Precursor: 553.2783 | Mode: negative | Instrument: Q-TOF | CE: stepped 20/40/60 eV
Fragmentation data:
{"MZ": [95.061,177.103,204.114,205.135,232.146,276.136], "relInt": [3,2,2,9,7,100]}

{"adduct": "[2M-H]-", "formula": "C14H19N3O3", "fragments": "276.136 C14H18N3O3-, 232.146 C13H18N3O-, 205.135 C12H17N2O-", "groups": "carboxylic acid; amide; piperidine; pyrazole", "smiles": "CCn1cc(C(=O)N2CCC3(CC2)CC3C(=O)O)cn1"}
